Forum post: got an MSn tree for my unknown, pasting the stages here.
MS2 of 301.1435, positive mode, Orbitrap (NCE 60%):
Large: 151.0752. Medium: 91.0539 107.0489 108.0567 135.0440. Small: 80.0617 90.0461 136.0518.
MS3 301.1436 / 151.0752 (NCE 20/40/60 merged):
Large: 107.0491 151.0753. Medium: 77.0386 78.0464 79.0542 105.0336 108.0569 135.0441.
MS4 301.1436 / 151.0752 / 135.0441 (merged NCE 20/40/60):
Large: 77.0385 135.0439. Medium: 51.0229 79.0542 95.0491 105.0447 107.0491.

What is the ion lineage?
C18H21O4+, minus C9H10O2 gives C9H11O2+, minus CH4 gives C8H7O2+
{"adduct": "[M+H]+", "formula": "C18H20O4", "smiles": "COc1ccc(C(=O)CCc2ccc(OC)c(OC)c2)cc1", "name": "3-(3,4-dimethoxyphenyl)-1-(4-methoxyphenyl)-1-propanone"}
